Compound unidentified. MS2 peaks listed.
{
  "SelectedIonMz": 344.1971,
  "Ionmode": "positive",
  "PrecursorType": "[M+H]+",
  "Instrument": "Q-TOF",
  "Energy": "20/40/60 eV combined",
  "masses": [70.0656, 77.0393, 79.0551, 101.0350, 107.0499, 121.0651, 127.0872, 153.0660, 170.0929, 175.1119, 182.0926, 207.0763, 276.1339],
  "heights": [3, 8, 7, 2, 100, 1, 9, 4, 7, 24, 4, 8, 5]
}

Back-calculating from [M+H]+, 344.1971 - 1.0073 yields a neutral mass of 343.1898 Da.
Accurate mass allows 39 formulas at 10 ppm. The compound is C19H25N3O3 (+0.7 ppm, 9 rings plus double bonds).
Working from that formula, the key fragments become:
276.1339 C14H18N3O3+, loss of C5H8
207.0763 C10H11N2O3+, loss of C9H15N
182.0926 C8H12N3O2+, loss of C11H14O
175.1119 C12H15O+, loss of C7H11N3O2
170.0929 C7H12N3O2+, loss of C12H14O
127.0872 C6H11N2O+, loss of C13H15NO2
107.0499 C7H7O+, loss of C12H19N3O2
79.0551 C6H7+, loss of C13H19N3O3
77.0393 C6H5+, loss of C13H21N3O3; phenyl
Conclusion: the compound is O=C(NCc1ccccc1OC1CCCC1)N1CC(=O)N(C2CC2)C1, formula C19H25N3O3.
